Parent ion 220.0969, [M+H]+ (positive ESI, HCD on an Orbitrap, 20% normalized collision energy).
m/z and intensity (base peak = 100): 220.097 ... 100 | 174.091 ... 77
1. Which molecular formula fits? C12H13NO3
2. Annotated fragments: 174.091 C11H12NO+
3. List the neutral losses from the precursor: CH2O2 (formic acid (or H2O + CO)) to 174.091
4. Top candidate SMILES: O=C(O)Cc1ccc(N2CCCC2=O)cc1
